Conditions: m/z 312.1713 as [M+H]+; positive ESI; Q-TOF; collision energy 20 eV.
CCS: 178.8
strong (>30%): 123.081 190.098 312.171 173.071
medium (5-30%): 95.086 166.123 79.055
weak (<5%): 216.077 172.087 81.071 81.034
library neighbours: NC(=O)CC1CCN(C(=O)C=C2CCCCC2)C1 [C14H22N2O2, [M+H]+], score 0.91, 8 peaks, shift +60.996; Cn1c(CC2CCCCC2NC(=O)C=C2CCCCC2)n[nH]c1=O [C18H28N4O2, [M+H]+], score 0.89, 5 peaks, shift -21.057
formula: C18H21N3O2
fragments: 216.077 C11H10N3O2+, 190.098 C10H12N3O+, 173.071 C10H9N2O+, 172.087 C10H10N3+, 166.123 C10H16NO+, 123.081 C8H11O+, 95.086 C7H11+, 79.055 C6H7+
groups: amide, benzene ring
smiles: O=C(NCCn1ncc2ccccc2c1=O)C1C2CCCCC21
